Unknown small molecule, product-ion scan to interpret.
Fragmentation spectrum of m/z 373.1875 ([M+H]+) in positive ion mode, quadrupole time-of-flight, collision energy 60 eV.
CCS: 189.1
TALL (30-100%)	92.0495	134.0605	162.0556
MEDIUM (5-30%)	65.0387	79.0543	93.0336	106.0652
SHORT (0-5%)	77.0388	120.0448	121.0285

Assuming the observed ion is [M+H]+, M is 373.1875 - 1.0073 = 372.1802 Da.
We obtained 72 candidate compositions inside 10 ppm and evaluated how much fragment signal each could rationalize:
C12H24N10O2S -0.6 ppm, 100%
C19H24N4O4 +1.3 ppm, 100%
C16H25FN4O5 -1.8 ppm, 100%
C17H29N2O5P -3.2 ppm, 100%
C14H25ClN8O2 +3.6 ppm, 100%
Parsimony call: C19H24N4O4 (+1.3 ppm, RDBE 10) beats C12H24N10O2S, which covers the fragments equally but needs more heteroatom kinds.
Consistent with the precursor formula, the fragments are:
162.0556 C9H8NO2+, loss of C10H17N3O2
134.0605 C8H8NO+, loss of C11H17N3O3
106.0652 C7H8N+, loss of C12H17N3O4
93.0336 C6H5O+, loss of C13H20N4O3
92.0495 C6H6N+, loss of C13H19N3O4
79.0543 C6H7+, loss of C13H18N4O4
77.0388 C6H5+, loss of C13H20N4O4; phenyl
65.0387 C5H5+, loss of C14H20N4O4
Suggested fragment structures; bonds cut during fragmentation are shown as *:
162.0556 *C(=O)c1cccc(NC(C)=O)c1
134.0605 *c1cccc(NC(C)=O)c1
92.0495 *Nc1cccc(*)c1
79.0543 *c1cccc(*)c1
Everything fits COCc1nc(C2CCCCCN2C(=O)c2cccc(NC(C)=O)c2)no1, a C19H24N4O4 molecule.
